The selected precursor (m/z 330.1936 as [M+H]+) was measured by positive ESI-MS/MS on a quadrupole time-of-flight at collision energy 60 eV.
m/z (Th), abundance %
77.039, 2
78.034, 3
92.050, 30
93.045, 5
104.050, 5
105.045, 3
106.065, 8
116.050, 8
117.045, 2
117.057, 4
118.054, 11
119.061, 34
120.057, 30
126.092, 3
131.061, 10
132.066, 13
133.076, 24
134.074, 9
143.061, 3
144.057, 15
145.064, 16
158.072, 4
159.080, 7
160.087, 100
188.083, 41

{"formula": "C17H23N5O2", "name": "1,3,6-trimethyl-N-[1-(2-oxopyrrolidin-1-yl)propan-2-yl]-1H-pyrazolo[3,4-b]pyridine-5-carboxamide", "smiles": "Cc1nc2c(cc1C(=O)NC(C)CN1CCCC1=O)c(C)nn2C"}
